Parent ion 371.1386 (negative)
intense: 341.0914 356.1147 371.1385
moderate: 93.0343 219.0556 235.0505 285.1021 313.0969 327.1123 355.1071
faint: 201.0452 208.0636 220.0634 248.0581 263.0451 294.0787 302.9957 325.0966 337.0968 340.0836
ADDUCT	[M-H]-
NEUTRAL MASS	372.1474
FORMULA	C23H20N2O3
NEUTRAL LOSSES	CH3 (a methyl radical) to 356.1147
GROUPS	methoxy; aniline nitrogen; benzene ring; pyridine
SMILES	COc1cc2nccc(Nc3cccc(Oc4ccccc4)c3)c2cc1OC
INSTRUMENT	Orbitrap ID-X, MSn scans merged into one pseudo-MS2
COLLISION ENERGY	stepped or merged NCE 20/30/40/60
